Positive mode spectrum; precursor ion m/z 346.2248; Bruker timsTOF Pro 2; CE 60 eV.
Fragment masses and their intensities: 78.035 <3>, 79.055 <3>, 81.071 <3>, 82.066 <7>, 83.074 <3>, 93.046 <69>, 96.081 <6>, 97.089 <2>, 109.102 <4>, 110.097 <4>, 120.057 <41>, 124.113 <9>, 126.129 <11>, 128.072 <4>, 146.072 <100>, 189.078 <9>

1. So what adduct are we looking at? [M+H]+
2. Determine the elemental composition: C18H27N5O2
3. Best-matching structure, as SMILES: CCCC1(COC)CCCN1C(=O)NC(C)c1nnc2ccccn12
4. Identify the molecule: 2-(methoxymethyl)-2-propyl-N-(1-{[1,2,4]triazolo[4,3-a]pyridin-3-yl}ethyl)pyrrolidine-1-carboxamide
